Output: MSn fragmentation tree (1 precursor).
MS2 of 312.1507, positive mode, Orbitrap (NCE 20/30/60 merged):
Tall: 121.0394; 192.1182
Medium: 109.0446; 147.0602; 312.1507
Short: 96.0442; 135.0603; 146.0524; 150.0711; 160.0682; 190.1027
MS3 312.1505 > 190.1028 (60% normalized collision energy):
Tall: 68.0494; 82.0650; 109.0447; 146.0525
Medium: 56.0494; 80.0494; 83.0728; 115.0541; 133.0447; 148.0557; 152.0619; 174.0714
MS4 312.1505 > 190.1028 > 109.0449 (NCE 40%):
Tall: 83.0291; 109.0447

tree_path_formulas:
C18H19FN3O+ -(C6H6N2O)-> C12H13FN+
Question: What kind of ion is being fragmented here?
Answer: [M+H]+
Question: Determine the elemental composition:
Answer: C18H18FN3O
Question: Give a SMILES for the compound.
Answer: O=C(Nc1ccncc1)N1CCC(=Cc2ccccc2F)CC1
